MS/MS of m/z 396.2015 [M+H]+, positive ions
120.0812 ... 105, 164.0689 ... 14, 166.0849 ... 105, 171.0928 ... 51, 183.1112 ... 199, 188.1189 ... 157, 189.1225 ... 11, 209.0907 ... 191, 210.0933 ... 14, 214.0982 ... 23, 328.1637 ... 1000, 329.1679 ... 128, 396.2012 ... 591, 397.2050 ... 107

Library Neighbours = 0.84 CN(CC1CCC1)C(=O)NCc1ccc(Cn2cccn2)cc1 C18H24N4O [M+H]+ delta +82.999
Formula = C19H24F3N5O
Groups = tertiary amine, urea, benzene ring, piperidine, pyrazole, trifluoromethyl
Smiles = O=C(NCc1ccc(Cn2cccn2)cc1)NC1CCN(CC(F)(F)F)CC1
Instrument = Bruker timsTOF Pro 2
Collision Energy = 20 eV
Ccs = 180.4
